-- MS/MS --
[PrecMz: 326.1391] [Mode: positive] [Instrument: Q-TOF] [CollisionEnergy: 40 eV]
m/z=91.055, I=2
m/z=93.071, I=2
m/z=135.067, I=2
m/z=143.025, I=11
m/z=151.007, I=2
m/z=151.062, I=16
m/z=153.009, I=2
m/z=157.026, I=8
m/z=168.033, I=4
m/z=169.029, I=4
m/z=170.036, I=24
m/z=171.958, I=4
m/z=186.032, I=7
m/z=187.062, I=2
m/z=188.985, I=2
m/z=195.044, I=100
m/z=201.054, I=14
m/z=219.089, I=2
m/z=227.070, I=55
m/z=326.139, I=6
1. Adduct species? [M+H]+
2. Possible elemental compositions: C12H25ClN3O3P (-1.2 ppm), C9H17F2N7O4 (+2.5 ppm), C14H20ClN5O2 (+3.9 ppm), C14H28ClNOS2 (+5.3 ppm), C13H21F2NO6 (-5.8 ppm); 45 CHNOPSFCl formulas within 10 ppm
3. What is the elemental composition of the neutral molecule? C14H20ClN5O2
4. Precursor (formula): C14H21ClN5O2+
5. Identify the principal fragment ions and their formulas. 227.070 C9H12ClN4O+; 201.054 C7H10ClN4O+; 168.033 C7H7ClN3+; 157.026 C5H6ClN4+; 151.062 C6H7N4O+
6. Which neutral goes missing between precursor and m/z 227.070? C5H9NO
7. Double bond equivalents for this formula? 7
8. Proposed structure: COC1CC(C(=O)N2CCCC2)N(c2ncnc(N)c2Cl)C1
